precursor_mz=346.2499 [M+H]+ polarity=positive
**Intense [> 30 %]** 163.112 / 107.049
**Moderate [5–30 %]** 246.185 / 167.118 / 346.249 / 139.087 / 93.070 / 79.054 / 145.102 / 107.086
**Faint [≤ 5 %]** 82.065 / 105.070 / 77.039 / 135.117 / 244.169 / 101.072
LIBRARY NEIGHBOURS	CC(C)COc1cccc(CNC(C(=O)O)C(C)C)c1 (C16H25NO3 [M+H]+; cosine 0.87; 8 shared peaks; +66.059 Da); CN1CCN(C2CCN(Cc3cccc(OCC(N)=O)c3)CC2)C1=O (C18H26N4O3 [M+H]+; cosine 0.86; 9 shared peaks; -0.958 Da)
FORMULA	C20H31N3O2
FRAGMENTS	246.185 C16H24NO+, 163.112 C11H15O+, 107.049 C7H7O+
DIAGNOSTIC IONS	77.039 = phenyl
SMILES	CC(C)COc1cccc(CN2CCC(N3CCCNC3=O)CC2)c1
INSTRUMENT	Bruker timsTOF Pro 2
COLLISION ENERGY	40 eV
CCS	190.5
